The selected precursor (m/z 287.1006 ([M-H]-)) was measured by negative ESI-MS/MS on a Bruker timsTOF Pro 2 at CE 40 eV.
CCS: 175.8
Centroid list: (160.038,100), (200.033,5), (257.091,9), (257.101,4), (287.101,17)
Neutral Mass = 288.1086
Fragments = 257.101 C13H14F3NO-; 257.091 C12H12F3N2O-; 200.033 C9H5F3NO-; 160.038 C7H5F3N-
Formula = C13H15F3N2O2
Rdbe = 6
Groups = amide; tertiary amine; benzene ring; morpholine; trifluoromethyl
Smiles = FC(F)(F)c1cccc(NC(=O)CN2CCOCC2)c1
